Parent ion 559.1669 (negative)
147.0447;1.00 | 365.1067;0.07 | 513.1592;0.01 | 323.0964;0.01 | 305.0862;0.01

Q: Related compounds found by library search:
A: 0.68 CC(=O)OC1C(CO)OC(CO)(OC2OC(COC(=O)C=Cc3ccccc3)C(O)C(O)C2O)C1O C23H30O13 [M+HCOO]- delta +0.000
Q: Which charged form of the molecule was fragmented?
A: [M+HCOO]-
Q: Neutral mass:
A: 514.1686
Q: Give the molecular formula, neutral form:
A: C23H30O13
Q: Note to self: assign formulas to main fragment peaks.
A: 147.0447 C9H7O2-
Q: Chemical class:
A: Phenylpropanoids and polyketides > Cinnamic acids and derivatives > Cinnamic acid esters
Q: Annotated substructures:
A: ester, alcohol, glycoside, benzene ring
Q: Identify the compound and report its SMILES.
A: CC(=O)OCC1OC(OC2(CO)OC(CO)C(OC(=O)C=Cc3ccccc3)C2O)C(O)C(O)C1O
Q: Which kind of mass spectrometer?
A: Orbitrap ID-X
Q: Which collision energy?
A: 20% (normalized)
